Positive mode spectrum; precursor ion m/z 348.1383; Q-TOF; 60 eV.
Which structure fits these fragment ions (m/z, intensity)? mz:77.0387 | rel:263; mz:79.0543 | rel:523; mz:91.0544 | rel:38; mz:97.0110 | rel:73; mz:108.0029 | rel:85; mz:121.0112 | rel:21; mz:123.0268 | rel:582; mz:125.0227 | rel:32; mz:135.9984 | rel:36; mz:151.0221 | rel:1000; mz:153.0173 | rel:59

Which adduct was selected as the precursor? [M+H]+. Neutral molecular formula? C17H21N3O3S. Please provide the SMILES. CSc1ccc(C(=O)N2CCOCC2c2noc(C(C)C)n2)cc1.
